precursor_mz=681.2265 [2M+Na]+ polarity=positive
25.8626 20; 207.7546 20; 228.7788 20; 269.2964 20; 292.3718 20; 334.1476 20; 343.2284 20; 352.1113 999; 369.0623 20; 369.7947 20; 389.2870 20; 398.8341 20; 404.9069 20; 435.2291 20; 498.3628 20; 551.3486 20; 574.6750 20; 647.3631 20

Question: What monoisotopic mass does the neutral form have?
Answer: 329.1198
Question: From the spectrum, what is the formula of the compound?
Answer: C17H19N3O2S
Question: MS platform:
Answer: Bruker timsTOF Pro 2
Question: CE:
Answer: 40 eV
Question: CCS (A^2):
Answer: 245.7
